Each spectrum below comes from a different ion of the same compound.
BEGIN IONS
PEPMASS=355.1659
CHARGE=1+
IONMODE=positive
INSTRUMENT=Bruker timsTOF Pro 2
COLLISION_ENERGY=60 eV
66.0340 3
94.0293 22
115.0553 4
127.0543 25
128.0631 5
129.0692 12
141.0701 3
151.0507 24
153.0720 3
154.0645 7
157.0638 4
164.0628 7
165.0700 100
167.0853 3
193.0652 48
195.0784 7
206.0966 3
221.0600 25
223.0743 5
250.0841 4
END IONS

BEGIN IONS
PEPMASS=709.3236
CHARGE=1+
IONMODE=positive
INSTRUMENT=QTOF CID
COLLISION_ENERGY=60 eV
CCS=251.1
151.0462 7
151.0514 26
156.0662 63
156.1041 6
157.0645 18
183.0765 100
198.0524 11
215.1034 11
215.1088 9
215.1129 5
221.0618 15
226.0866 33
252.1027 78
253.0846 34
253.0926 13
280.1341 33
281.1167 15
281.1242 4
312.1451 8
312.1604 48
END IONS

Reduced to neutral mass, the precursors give 354.1586 from 355.1659 as [M+H]+; 354.1582 from 709.3236 as [2M+H]+.
Q: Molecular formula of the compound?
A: C20H22N2O4
Q: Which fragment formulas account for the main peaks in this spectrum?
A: from the [M+H]+ precursor, 165.0700 C13H9+; 151.0507 C7H7N2O2+; 129.0692 C10H9+; 127.0543 C10H7+; 94.0293 C5H4NO+
Q: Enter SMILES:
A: CCOc1ccc2ccccc2c1C1NC(=O)N(C)C(C)=C1C(=O)OC
